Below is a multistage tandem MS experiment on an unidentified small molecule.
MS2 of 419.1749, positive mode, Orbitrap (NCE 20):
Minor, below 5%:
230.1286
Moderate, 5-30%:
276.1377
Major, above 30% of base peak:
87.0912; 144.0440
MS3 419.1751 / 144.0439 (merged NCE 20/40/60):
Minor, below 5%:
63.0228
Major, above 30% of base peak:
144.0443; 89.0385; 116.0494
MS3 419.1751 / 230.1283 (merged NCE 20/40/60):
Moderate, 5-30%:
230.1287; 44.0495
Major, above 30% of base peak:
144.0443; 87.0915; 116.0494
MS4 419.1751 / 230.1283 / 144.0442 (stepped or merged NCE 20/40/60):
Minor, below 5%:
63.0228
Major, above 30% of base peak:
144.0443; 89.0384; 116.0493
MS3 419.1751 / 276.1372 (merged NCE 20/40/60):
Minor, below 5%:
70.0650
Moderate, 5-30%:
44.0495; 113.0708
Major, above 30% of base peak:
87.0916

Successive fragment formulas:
C20H27N4O4S+, minus C7H11NO3S gives C13H16N3O+, minus C4H10N2 gives C9H6NO+
C20H27N4O4S+, minus C9H5NO gives C11H22N3O3S+
1. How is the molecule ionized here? [M+H]+
2. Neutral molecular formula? C20H26N4O4S
3. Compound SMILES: COC(=O)C(CCSC)NC(=O)N1CCN(C(=O)c2c[nH]c3ccccc23)CC1
